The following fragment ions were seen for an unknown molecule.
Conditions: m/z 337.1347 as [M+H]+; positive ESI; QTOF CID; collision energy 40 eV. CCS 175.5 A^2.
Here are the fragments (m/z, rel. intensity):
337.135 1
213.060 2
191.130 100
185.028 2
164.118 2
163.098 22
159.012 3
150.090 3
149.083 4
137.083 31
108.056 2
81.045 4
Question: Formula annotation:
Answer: C15H18ClFN6
Question: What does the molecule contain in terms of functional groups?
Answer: aniline nitrogen, pyridine, pyrrolidine, pyrimidine, aryl fluoride, aryl chloride
Question: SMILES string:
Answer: CNc1cc(N2CCCC2CNc2ncc(Cl)cc2F)ncn1
Question: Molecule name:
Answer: 6-(2-{[(5-chloro-3-fluoropyridin-2-yl)amino]methyl}pyrrolidin-1-yl)-N-methylpyrimidin-4-amine
